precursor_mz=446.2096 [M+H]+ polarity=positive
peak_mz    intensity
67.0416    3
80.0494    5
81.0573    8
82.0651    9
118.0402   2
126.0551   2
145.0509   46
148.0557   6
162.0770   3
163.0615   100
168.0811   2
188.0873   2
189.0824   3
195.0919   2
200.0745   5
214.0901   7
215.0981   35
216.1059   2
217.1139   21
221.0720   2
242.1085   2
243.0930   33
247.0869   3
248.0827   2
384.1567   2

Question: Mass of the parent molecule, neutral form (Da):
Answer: 445.2026
Question: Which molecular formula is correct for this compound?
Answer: C24H24FN7O
Question: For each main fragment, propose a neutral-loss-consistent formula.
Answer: 243.0930 C14H12FN2O+; 217.1139 C13H14FN2+; 215.0981 C13H12FN2+; 214.0901 C13H11FN2+; 145.0509 C7H5N4+
Question: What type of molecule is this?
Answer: Organoheterocyclic compounds > Azoles > Imidazoles
Question: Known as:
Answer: Selonsertib
Question: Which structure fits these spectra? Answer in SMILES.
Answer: Cc1cc(F)c(C(=O)Nc2cccc(-c3nncn3C(C)C)n2)cc1-n1cnc(C2CC2)c1
Question: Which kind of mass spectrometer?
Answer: Orbitrap ID-X
Question: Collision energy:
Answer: NCE 60
